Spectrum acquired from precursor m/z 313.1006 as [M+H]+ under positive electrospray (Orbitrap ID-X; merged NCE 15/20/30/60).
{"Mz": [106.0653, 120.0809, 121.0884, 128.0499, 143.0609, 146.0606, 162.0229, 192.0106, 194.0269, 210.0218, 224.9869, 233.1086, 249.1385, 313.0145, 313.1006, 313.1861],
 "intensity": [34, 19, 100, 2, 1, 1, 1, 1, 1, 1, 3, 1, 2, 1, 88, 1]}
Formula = C17H16N2O2S
Smiles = c1cc(S(=O)(=O)Nc2ccc(C)cc2C)c2ncccc2c1
